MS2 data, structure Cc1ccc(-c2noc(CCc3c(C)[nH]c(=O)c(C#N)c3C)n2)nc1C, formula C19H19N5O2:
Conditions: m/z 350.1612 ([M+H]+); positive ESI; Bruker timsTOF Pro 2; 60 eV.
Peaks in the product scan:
161.0717   90 (C9H9N2O+); 149.0716   10 (C8H9N2O+); 148.0879   19 (C8H10N3+); 143.0611   14 (C9H7N2+); 133.0767   100 (C8H9N2+);
132.0689   6 (C8H8N2+); 118.0537   13 (C7H6N2+); 116.0504   21 (C8H6N+); 106.0660   70 (C7H8N+); 92.0503   9 (C6H6N+);
79.0549   27; 77.0394   24 (C6H5+)
Ion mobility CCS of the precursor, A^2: 171.7
